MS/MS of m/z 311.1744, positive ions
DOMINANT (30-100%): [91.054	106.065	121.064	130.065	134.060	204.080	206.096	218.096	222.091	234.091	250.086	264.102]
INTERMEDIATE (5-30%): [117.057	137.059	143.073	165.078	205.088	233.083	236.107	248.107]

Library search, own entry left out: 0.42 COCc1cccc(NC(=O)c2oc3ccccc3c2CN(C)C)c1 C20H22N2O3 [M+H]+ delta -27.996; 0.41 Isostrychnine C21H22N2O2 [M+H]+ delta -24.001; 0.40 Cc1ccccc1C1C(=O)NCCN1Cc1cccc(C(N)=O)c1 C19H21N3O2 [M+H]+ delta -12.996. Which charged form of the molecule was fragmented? [M+H]+. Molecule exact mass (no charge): 310.1681. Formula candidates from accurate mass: C16H26ClF3 (-1.3 ppm), C9H20F2N8O2 (-1.9 ppm), C19H22N2O2 (-3.2 ppm), C17H21F3N2 (+4.6 ppm); 13 CHNOPSFCl formulas within 5 ppm. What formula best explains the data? C19H22N2O2. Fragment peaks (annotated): 206.096 C15H12N+, 134.060 C8H8NO+, 121.064 C8H9O+. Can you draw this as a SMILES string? CCOc1ccc(C(CN)c2c[nH]c3ccccc23)cc1OC. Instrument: Orbitrap ID-X. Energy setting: NCE 60.
